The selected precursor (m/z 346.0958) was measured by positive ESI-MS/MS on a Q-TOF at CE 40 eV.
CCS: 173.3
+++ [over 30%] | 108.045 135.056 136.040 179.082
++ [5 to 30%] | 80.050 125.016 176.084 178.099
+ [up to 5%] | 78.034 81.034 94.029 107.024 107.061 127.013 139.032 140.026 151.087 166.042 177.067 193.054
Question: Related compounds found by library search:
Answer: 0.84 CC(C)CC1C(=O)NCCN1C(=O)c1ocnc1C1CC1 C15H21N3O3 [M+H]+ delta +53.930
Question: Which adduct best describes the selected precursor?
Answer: [M+H]+
Question: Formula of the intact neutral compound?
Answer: C17H16ClN3O3
Question: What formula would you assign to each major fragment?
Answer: 179.082 C9H11N2O2+, 136.040 C7H6NO2+, 108.045 C6H6NO+
Question: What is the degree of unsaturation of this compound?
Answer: 11
Question: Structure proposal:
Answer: O=C1NCCN(C(=O)c2ncoc2C2CC2)C1c1ccccc1Cl
Question: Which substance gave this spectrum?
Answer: 3-(2-chlorophenyl)-4-(5-cyclopropyl-1,3-oxazole-4-carbonyl)piperazin-2-one
